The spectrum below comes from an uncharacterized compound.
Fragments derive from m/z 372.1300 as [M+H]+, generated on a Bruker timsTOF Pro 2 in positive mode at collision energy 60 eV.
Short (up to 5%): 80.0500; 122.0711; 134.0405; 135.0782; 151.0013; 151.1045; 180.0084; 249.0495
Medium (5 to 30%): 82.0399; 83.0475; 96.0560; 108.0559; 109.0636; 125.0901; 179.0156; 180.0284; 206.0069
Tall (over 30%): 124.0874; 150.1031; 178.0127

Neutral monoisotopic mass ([M+H]+): 372.1300 - 1.0073 = 371.1227 Da
Mass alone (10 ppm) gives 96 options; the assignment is C18H18FN5OS, error +3.0 ppm, RDBE 12.
MS2 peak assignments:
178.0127 C9H5FNS+, loss of C9H14N4O
150.1031 C8H12N3+, loss of C10H7FN2OS
124.0874 C6H10N3+, loss of C12H9FN2OS
108.0559 C5H6N3+, loss of C13H13FN2OS
82.0399 C3H4N3+, loss of C15H15FN2OS
The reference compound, CC(NC(=O)c1cnc(-c2ccccc2F)s1)c1nnc2n1CCCC2, has the formula C18H18FN5OS.
